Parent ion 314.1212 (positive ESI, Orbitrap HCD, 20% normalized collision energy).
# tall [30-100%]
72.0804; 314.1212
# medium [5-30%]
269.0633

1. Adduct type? [M+H]+
2. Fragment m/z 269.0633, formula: C16H13O2S+
3. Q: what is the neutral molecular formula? C18H19NO2S
4. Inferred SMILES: CN(C)CCOc1ccc2c(c1)Sc1ccccc1CC2=O
5. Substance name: 7-[2-(dimethylamino)ethoxy]dibenzo[b,f]thiepin-10(11H)-one
